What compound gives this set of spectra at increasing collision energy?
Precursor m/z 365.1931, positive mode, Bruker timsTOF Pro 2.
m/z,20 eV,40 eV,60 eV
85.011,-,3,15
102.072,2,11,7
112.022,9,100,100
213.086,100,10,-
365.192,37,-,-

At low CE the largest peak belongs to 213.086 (C10H14FN2S+); by high CE, 112.022 (C5H6NS+) is largest.
adduct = [M+H]+
formula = C17H25FN6S
smiles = C1C(F)CC(CN(C)Cc2nc(C3CC3)n[nH]2)N1Cc1scnc1C
